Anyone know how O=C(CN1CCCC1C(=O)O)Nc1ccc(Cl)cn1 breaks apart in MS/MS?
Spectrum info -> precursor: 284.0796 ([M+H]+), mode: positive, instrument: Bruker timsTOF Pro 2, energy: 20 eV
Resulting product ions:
[
(100.077 m/z, 11)
(128.071 m/z, 100)
(169.017 m/z, 98)
(238.075 m/z, 37)
(284.081 m/z, 42)
]
